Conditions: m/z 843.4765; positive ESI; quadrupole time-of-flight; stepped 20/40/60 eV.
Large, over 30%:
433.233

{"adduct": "[2M+Na]+", "formula": "C22H30N6O2", "fragments": "433.233 C22H30N6NaO2+"}
